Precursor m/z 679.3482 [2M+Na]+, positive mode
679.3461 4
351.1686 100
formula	C19H24N2O3
precursor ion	C38H48N4NaO6+
instrument	Bruker timsTOF Pro 2
collision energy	20 eV
ccs	258.5
